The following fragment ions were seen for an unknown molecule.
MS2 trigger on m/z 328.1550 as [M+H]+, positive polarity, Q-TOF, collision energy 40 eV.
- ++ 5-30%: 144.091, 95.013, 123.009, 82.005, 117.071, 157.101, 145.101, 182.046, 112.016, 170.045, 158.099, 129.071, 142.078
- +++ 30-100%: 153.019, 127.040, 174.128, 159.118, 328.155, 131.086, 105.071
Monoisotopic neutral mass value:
327.1471
Q: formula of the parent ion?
C19H22NO4+
What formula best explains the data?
C19H21NO4
Total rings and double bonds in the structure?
10
Write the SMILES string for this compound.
COc1coc(C(=O)N2CCC(C)(c3ccc(C)cc3)C2)cc1=O
Common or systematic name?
5-methoxy-2-[3-methyl-3-(4-methylphenyl)pyrrolidine-1-carbonyl]-4H-pyran-4-one
